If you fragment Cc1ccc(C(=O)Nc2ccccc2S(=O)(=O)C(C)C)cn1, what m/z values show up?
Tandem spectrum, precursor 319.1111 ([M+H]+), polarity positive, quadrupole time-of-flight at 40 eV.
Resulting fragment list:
tall [above 30% of base peak]: 211.0873 [C13H11N2O+]
medium [5-30%]: 259.0543 [C13H11N2O2S+],93.0577 [C6H7N+],120.0450 [C7H6NO+],92.0500 [C6H6N+]
short [below 5%]: 109.0529,141.0248 [C6H7NOS+],136.0398
